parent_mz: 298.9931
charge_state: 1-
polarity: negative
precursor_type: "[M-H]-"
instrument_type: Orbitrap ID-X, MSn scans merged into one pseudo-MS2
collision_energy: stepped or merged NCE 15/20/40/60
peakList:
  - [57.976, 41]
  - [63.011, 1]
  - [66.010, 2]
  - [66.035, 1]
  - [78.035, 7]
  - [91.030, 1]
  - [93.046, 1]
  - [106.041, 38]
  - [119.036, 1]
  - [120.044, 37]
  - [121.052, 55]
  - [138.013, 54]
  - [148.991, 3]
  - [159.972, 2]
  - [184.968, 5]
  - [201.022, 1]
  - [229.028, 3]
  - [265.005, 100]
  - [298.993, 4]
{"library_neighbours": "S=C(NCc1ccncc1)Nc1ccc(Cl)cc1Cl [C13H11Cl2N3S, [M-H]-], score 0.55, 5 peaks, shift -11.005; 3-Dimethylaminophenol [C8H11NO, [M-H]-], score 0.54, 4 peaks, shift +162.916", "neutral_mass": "300.0003", "candidate_formulas": "C11H10Cl2N4S (+0.2 ppm), C17HF5 (+1.8 ppm), C9H5F5N2O2S (+4.0 ppm), C16H6ClFO3 (+4.8 ppm); 37 CHNOPSFCl formulas within 5 ppm", "formula": "C11H10Cl2N4S", "precursor_ion": "C11H9Cl2N4S-", "fragments": "265.005 C11H7Cl2N4-; 138.013 C5H4N3S-; 121.052 C5H5N4-", "neutral_losses": "H2S (hydrogen sulfide) to 265.005", "smiles": "Cc1cc2n(n1)SC(Nc1cc(Cl)ccc1Cl)N2"}
